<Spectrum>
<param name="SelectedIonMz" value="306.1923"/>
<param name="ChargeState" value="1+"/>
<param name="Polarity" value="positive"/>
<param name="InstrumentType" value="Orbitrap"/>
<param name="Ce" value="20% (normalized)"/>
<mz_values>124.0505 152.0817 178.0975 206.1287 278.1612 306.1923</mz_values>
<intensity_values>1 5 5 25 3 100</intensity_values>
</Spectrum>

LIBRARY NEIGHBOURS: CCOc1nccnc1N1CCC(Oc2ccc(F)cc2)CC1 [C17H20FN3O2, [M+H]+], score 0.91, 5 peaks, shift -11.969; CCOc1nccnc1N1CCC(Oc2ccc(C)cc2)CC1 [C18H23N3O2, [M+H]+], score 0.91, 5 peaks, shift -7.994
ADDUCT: [M+H]+
FORMULA: C15H23N5O2
SMILES: CCOc1cc(N2CCC(N3CCCNC3=O)CC2)ncn1
